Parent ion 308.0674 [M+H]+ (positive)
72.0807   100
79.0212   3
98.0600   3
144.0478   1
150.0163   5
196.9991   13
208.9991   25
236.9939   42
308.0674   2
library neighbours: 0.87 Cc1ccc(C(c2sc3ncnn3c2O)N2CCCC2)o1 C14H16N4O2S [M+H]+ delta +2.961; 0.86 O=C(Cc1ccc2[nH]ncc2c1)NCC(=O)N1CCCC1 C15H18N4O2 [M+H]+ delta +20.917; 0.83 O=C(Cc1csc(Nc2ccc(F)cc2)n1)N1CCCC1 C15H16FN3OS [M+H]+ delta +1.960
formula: C11H12F3N3O2S
fragments: 236.9939 C7H4F3N2O2S+; 208.9991 C6H4F3N2OS+; 196.9991 C5H4F3N2OS+; 72.0807 C4H10N+
smiles: O=C(CSc1nc(=O)cc(C(F)(F)F)[nH]1)N1CCCC1
instrument: Orbitrap ID-X
collision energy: NCE 30
